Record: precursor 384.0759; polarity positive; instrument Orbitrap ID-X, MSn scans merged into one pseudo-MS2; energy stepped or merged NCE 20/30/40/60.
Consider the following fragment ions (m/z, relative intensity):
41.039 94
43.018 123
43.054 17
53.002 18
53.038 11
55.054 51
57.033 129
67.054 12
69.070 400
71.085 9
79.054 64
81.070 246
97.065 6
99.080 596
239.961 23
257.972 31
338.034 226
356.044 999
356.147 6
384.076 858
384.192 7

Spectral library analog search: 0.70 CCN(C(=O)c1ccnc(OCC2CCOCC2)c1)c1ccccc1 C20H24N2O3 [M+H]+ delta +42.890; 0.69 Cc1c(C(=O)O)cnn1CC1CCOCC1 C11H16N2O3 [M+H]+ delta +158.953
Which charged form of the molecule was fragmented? [M+H]+
Empirical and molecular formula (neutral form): C18H19Cl2NO4
What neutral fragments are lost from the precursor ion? C2H4 (ethylene) to 356.044; C2H6O (ethanol) to 338.034
Deduced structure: C1COCCC1Cn1cc(C(=O)OCC)c(=O)c2c(Cl)cc(Cl)cc21
